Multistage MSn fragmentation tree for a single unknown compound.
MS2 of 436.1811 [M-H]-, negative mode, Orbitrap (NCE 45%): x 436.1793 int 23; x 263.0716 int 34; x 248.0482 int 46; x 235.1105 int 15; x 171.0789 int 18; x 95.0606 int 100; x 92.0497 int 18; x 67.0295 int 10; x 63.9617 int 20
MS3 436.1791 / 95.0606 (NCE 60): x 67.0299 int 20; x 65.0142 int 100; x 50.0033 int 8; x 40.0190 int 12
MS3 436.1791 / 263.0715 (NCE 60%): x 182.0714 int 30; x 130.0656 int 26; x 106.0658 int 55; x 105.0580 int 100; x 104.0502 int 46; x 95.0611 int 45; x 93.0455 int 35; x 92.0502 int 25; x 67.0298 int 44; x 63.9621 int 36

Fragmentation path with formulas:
C23H26N5O2S-, minus C18H19N3O2S gives C5H7N2-
FORMULA	C23H27N5O2S
SMILES	CCCn1c(CCc2cccc(NS(=O)(=O)c3cnn(CC)c3)c2)nc2ccccc21
NAME	1-ETHYL-N-{3-[2-(1-PROPYL-1H-1,3-BENZODIAZOL-2-YL)ETHYL]PHENYL}-1H-PYRAZOLE-4-SULFONAMIDE
